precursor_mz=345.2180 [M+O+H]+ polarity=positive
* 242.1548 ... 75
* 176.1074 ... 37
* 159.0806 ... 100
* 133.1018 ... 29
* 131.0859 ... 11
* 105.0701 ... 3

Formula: C20H28N2O2
Fragments: 242.1548 C16H20NO+, 176.1074 C11H14NO+, 159.0806 C11H11O+, 133.1018 C10H13+, 131.0859 C10H11+
Rdbe: 8
Smiles: Cc1ccc(C(=O)NC2CCCC2N2CCC(O)C2)c2c1CCC2
Instrument: Bruker timsTOF Pro 2
Collision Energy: 40 eV
Ccs: 188.4
